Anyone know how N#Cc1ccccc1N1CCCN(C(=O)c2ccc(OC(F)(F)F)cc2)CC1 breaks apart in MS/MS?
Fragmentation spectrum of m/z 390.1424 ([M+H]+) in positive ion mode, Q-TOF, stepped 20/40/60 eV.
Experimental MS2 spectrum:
large (30-100%)	189.0163,390.1434
medium (5-30%)	95.0294,161.0212
small (0-5%)	75.0231,246.0740
Collision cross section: 186.0
